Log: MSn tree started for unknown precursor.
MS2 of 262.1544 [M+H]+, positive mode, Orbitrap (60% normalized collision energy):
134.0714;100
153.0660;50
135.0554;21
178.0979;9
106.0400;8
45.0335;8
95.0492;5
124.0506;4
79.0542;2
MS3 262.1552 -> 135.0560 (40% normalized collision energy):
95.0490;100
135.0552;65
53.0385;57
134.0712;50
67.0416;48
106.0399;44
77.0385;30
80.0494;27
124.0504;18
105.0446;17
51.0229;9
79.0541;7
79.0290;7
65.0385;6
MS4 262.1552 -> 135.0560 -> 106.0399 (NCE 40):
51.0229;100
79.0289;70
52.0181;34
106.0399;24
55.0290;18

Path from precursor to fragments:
C14H20N3O2+ -(C7H13NO)-> C7H7N2O+
{"formula": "C14H19N3O2", "smiles": "O=C(c1n[nH]c2c1CCC2)N1CCOCC1C1CC1"}
